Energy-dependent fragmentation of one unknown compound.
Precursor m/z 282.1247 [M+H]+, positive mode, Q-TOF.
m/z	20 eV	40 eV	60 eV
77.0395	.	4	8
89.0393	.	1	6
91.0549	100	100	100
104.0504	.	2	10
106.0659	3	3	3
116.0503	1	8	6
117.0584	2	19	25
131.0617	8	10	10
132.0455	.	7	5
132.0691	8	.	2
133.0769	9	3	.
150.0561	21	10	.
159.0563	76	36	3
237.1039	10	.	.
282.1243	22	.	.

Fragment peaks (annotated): 159.0563 C9H7N2O+; 131.0617 C8H7N2+; 91.0549 C7H7+. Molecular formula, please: C16H15N3O2. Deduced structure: c1ccc(Cc2noc(-c3noc4c3CCCC4)n2)cc1.
